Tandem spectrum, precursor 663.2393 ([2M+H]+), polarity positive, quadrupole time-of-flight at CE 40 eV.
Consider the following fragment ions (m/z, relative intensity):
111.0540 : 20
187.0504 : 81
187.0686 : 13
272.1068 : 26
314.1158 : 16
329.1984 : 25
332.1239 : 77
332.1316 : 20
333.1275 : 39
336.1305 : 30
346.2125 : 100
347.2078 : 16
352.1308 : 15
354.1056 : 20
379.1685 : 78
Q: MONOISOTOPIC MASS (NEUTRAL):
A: 331.1168
Q: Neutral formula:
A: C16H17N3O5
Q: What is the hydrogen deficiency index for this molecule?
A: 10
Q: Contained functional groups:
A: carboxylic acid, amide, benzene ring, morpholine
Q: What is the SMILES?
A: Cc1nc(-c2cccc(C(=O)N3CCOC(CC(=O)O)C3)c2)no1
